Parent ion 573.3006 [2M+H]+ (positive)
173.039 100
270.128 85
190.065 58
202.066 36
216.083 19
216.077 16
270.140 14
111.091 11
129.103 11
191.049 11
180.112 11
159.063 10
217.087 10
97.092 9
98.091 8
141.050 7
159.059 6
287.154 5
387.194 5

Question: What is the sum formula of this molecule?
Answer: C12H22N4O2S
Question: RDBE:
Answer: 4
Question: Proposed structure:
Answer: CC1CC(N)CCN1S(=O)(=O)c1cn(C(C)C)cn1
Question: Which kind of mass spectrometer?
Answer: Bruker timsTOF Pro 2
Question: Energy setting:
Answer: 60 eV
Question: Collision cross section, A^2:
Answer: 237.3
